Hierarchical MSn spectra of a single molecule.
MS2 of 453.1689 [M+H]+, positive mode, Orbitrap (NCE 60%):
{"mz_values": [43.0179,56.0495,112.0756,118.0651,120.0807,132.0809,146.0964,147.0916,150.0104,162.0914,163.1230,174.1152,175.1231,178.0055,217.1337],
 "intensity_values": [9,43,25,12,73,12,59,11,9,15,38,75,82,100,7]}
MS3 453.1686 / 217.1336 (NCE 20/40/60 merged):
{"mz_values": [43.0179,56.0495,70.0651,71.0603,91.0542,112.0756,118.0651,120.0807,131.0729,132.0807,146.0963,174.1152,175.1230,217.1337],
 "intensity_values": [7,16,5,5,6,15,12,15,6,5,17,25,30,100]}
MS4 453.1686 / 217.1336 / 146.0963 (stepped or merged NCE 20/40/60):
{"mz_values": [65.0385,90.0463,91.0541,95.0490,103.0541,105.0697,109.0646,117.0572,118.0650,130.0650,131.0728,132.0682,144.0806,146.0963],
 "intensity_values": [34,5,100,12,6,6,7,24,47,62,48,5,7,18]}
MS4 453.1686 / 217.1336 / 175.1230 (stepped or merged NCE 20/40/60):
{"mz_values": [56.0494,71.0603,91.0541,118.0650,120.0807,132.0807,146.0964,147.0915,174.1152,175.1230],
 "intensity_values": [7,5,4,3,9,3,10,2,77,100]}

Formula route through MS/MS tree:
C24H26ClN4O3+, minus C11H9ClN2O2 gives C13H17N2O+, minus C3H5NO gives C10H12N+
C24H26ClN4O3+, minus C11H9ClN2O2 gives C13H17N2O+, minus C2H2O gives C11H15N2+
{"formula": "C24H25ClN4O3", "smiles": "CC(=O)N1CCN(c2ccccc2CNC(=O)c2c(-c3ccccc3Cl)noc2C)CC1"}
